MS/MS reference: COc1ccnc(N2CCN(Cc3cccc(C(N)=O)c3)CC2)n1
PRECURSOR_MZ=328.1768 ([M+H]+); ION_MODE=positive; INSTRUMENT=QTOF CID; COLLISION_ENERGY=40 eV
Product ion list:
x <- c(152.083, 134.061, 178.098, 126.067, 119.050, 106.066, 109.040, 95.061)
height <- c(1.00, 0.69, 0.18, 0.17, 0.09, 0.08, 0.07, 0.06)
